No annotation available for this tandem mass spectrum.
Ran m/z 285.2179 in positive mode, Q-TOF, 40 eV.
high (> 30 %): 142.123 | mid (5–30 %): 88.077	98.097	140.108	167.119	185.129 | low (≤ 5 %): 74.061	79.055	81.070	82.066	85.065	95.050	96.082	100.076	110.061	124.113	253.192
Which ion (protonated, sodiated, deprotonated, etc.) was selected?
[M+H]+
What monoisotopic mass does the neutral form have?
284.2100
Calculated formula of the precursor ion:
C15H29N2O3+
Note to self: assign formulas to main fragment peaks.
185.129 C9H17N2O2+; 167.119 C9H15N2O+; 142.123 C8H16NO+; 98.097 C6H12N+; 88.077 C4H10NO+
Determine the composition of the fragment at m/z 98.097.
C6H12N+
What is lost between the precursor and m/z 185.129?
C6H12O
Best-fit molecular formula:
C15H28N2O3
Sum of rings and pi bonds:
3
List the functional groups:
amide, alcohol, methoxy, tertiary amine, piperidine
Structure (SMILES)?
COC1(CC(=O)NCC2CCN(CCO)CC2)CCC1
Compound:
N-{[1-(2-hydroxyethyl)piperidin-4-yl]methyl}-2-(1-methoxycyclobutyl)acetamide
